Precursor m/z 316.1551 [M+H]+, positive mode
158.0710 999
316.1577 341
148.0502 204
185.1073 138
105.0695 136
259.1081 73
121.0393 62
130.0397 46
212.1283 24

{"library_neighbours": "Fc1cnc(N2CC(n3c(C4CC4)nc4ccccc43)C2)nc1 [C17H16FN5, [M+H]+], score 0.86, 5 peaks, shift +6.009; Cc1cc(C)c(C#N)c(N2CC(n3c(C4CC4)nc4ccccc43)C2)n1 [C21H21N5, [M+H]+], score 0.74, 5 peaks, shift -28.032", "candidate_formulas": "C12H27Cl2N3O2 (-0.7 ppm), C19H17N5 (-1.8 ppm), C9H23FN5O4P (+2.1 ppm), C18H21NO4 (+2.4 ppm), C12H23F2NO6 (-4.8 ppm); 17 CHNOPSFCl formulas within 5 ppm", "formula": "C19H17N5", "groups": "nitrile; benzene ring; pyridine; imidazole", "smiles": "N#Cc1ccnc(N2CC(n3c(C4CC4)nc4ccccc43)C2)c1", "instrument": "Orbitrap ID-X", "collision_energy": "30% (normalized)"}
